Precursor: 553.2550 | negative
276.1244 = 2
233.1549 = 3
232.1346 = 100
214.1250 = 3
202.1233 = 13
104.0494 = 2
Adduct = [2M-H]-
Formula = C15H19NO4
Fragments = 232.1346 C14H18NO2-; 214.1250 C14H16NO-; 202.1233 C13H16NO-
Groups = carboxylic acid, amide, benzene ring
Smiles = O=C(O)C(NC(=O)CC1CCOCC1)c1ccccc1
Instrument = Bruker timsTOF Pro 2
Collision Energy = 40 eV
Ccs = 237.5
